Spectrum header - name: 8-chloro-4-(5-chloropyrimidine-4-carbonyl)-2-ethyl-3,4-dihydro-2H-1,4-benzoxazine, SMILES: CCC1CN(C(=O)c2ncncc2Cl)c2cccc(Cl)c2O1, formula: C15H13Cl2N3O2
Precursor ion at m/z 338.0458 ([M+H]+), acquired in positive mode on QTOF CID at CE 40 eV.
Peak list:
112.990(1000) <C4H2ClN2+>; 154.006(643) <C7H5ClNO+>; 265.988(343) <C11H6Cl2N3O+>; 85.979(340); 197.061(324); 157.053(238)
CCS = 171.0
